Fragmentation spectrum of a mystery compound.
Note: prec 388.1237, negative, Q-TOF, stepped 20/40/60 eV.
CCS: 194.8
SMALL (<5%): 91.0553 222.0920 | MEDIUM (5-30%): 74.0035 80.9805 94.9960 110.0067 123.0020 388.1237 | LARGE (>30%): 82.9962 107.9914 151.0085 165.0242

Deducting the [M-H]- adduct from the precursor gives 388.1237 + 1.0073 = 389.1310 Da.
Accurate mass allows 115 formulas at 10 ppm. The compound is C21H19N5OS (-0.1 ppm, 15 rings plus double bonds).
How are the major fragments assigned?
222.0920 C15H12NO-, loss of C6H6N4S
165.0242 C6H5N4S-, loss of C15H13NO
151.0085 C5H3N4S-, loss of C16H15NO
91.0553 C7H7-, loss of C14H11N5OS
82.9962 C4H3S-, loss of C17H15N5O
80.9805 C4HS-, loss of C17H17N5O
The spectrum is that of N-(1,2-diphenylethyl)-2-[5-(thiophen-2-yl)-2H-1,2,3,4-tetrazol-2-yl]acetamide, C21H19N5OS, SMILES O=C(Cn1nnc(-c2cccs2)n1)NC(Cc1ccccc1)c1ccccc1.
